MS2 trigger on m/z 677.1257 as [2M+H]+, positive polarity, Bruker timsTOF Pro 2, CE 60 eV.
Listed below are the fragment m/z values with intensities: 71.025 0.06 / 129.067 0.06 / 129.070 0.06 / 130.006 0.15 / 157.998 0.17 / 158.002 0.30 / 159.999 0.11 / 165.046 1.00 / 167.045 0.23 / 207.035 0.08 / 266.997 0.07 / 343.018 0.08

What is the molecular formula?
C14H15ClN4O2S
Which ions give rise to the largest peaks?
165.046 C10H10Cl+; 158.002 C4H4N3O2S+; 130.006 C3H4N3OS+; 129.070 C10H9+
Suggested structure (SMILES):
O=C(CSc1n[nH]c(=O)[nH]1)NC1CC(c2cccc(Cl)c2)C1
